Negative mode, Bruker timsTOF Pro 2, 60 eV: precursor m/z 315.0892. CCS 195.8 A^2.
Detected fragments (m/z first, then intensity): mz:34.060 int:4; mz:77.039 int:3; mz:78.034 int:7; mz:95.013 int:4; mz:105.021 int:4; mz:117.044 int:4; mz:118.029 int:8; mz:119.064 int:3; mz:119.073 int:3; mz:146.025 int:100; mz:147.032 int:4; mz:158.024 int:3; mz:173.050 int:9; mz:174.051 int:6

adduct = [M-H]-
neutral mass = 316.0979
precursor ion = C17H16ClN2O2-
fragments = 158.024 C9H4NO2-, 146.025 C8H4NO2-, 118.029 C7H4NO-, 117.044 C7H5N2-, 78.034 C5H4N-
formula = C17H17ClN2O2
smiles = O=C(Cc1ccc(O)cc1Cl)N1CCCC1c1ccncc1
